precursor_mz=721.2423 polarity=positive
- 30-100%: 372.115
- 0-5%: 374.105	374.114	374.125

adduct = [2M+Na]+
formula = C17H20FN3O2S
instrument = Bruker timsTOF Pro 2
collision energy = 40 eV
ccs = 260.3
